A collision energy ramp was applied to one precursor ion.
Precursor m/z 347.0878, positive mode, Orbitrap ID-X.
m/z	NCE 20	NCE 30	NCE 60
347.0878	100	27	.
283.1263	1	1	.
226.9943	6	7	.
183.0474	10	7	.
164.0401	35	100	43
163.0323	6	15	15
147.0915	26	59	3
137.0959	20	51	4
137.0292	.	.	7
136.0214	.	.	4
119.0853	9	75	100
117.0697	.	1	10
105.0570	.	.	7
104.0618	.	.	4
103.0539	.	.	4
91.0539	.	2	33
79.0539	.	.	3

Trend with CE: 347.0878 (C17H19N2O2S2+) dominant early, 119.0853 (C9H11+) dominant late.
Adduct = [M+H]+
Formula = C17H18N2O2S2
Smiles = Cc1cc(C)c(S(=O)(=O)Nc2nc3c(C)cccc3s2)c(C)c1
